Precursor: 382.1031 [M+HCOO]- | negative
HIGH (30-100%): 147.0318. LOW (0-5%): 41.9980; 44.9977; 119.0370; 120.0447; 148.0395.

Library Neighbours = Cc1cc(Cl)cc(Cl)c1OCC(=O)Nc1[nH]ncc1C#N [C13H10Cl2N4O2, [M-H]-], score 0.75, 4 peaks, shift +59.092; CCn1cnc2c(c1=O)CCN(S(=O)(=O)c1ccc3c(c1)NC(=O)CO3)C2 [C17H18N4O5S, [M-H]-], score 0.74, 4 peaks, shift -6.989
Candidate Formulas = C18H18ClF2NO (+1.2 ppm), C8H16ClF4N7O (+2.4 ppm), C12H20ClN3O6 (+2.5 ppm), C18H15N3O4 (-4.0 ppm), C8H19ClF3N7S (-4.2 ppm); 36 CHNOPSFCl formulas within 5 ppm
Formula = C18H15N3O4
Fragments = 147.0318 C8H5NO2-; 120.0447 C7H6NO-; 41.9980 CNO-
Smiles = CC(=O)c1cccc(NC(=O)Cn2nc(-c3ccco3)ccc2=O)c1
Instrument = Orbitrap ID-X
Collision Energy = NCE 60%
